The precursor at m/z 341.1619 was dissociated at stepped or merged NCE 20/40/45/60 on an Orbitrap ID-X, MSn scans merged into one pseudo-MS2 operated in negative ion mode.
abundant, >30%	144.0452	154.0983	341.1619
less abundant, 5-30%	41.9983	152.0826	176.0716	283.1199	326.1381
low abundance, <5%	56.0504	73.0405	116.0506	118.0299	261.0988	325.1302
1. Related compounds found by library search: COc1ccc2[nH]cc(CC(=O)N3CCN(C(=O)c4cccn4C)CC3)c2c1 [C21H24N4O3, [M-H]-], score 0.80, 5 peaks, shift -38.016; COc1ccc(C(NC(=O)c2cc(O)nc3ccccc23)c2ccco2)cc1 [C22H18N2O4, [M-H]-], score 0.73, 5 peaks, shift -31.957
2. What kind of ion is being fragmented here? [M-H]-
3. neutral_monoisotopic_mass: 342.1692
4. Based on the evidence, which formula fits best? C18H22N4O3
5. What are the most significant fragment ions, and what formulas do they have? 326.1381 C17H18N4O3-; 283.1199 C15H15N4O2-; 176.0716 C10H10NO2-; 154.0983 C7H12N3O-; 144.0452 C9H6NO-
6. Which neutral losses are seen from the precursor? CH3 (a methyl radical) to 326.1381
7. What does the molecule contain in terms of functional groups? amide, methoxy, urea, benzene ring, indole, piperidine
8. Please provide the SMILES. O(C)c1ccc2[nH]cc(CC(=O)N3CCC4C(C3)NC(=O)N4C)c2c1
